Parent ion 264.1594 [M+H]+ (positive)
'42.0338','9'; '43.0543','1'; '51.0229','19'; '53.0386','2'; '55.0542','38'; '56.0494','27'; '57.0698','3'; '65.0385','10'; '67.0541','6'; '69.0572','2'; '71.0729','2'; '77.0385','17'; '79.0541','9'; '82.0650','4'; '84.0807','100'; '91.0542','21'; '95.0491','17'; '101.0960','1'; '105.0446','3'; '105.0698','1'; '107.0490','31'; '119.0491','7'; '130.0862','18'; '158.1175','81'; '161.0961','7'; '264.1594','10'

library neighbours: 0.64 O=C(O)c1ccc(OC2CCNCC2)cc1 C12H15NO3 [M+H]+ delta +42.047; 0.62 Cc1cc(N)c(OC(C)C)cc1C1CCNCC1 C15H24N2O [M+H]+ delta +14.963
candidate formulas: C15H21NO3 (-0.1 ppm), C13H23F2NS (+0.7 ppm), C8H21N7OS (-2.7 ppm); 6 CHNOPSFCl formulas within 5 ppm
formula: C15H21NO3
precursor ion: C15H22NO3+
fragments: 158.1175 C8H16NO2+, 130.0862 C6H12NO2+, 107.0490 C7H7O+, 91.0542 C7H7+, 84.0807 C5H10N+, 56.0494 C3H6N+, 55.0542 C4H7+, 51.0229 C4H3+
smiles: CCOC(=O)CN1Cc2ccccc2OC(C)(C)C1
instrument: Orbitrap ID-X, MSn scans merged into one pseudo-MS2
collision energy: merged NCE 20/30/40/60
